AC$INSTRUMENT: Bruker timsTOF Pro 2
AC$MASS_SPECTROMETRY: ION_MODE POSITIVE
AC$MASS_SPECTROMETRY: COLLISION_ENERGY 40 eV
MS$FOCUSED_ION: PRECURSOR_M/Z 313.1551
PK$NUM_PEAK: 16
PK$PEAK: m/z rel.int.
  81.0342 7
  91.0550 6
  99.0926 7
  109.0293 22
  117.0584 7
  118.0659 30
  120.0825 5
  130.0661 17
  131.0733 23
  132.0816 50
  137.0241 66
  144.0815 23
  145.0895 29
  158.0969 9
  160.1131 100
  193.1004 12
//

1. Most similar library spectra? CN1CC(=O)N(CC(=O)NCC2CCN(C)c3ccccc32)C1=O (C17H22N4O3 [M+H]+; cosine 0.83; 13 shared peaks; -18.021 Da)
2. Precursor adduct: [M+H]+
3. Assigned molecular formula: C18H20N2O3
4. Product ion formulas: 160.1131 C11H14N+; 137.0241 C7H5O3+; 132.0816 C9H10N+
5. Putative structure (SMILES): CN1CCC(CNC(=O)c2cc(O)cc(O)c2)c2ccccc21
